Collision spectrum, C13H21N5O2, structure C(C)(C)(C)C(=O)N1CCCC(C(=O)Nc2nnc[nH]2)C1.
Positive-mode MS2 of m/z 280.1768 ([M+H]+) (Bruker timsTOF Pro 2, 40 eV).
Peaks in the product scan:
+++ [over 30%]:
112.0769 84.0810
++ [5 to 30%]:
168.1401 167.0928 110.0615 100.0767 97.0522 85.0513
+ [up to 5%]:
178.1069 167.0961 111.0293
